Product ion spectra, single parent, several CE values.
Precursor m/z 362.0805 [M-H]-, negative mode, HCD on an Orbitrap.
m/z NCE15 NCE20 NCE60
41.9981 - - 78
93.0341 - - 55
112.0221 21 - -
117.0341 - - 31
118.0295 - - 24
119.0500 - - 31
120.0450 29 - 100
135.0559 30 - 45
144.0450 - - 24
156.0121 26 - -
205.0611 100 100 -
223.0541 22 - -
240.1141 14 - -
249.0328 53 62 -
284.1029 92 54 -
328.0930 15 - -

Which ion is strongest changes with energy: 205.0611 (C10H9N2O3-) at the low end, 120.0450 (C7H6NO-) at the high end.
FORMULA	C16H17N3O5S
CLASS	Lactams / Beta lactams
SMILES	CC1=C(C(=O)O)N2C(=O)C(NC(=O)C(N)c3ccc(O)cc3)C2SC1
NAME	cefadroxil
